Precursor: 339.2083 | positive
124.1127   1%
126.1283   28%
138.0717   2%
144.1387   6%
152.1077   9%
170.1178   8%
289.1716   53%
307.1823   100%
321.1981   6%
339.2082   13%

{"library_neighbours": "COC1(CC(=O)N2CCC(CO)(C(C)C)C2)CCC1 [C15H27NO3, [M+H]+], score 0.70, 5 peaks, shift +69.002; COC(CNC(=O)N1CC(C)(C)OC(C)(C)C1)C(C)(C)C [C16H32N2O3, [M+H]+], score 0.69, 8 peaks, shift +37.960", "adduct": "[M+H]+", "neutral_mass": "338.2006", "formula": "C18H27FN2O3", "groups": "methoxy, urea, benzene ring, morpholine, aryl fluoride", "smiles": "COC(CNC(=O)N1CC(C)(C)OC(C)(C)C1)c1ccc(F)cc1", "name": "N-[2-(4-fluorophenyl)-2-methoxyethyl]-2,2,6,6-tetramethylmorpholine-4-carboxamide", "instrument": "Bruker timsTOF Pro 2", "collision_energy": "20 eV", "ccs": "183.8"}
